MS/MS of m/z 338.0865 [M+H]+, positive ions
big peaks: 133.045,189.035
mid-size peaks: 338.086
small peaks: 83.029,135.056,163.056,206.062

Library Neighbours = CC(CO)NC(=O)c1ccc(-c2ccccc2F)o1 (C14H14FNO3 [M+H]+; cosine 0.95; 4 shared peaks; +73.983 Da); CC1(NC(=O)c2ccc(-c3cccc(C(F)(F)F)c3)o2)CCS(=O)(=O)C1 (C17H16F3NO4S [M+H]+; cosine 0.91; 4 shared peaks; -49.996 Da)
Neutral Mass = 337.0784
Formula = C16H16FNO4S
Fragments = 189.035 C11H6FO2+; 133.045 C9H6F+
Smiles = CC1(NC(=O)c2ccc(-c3ccc(F)cc3)o2)CCS(=O)(=O)C1
Name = 5-(4-fluorophenyl)-N-(3-methyl-1,1-dioxo-1lambda6-thiolan-3-yl)furan-2-carboxamide
Instrument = Bruker timsTOF Pro 2
Collision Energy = 20/40/60 eV combined
Ccs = 178.0
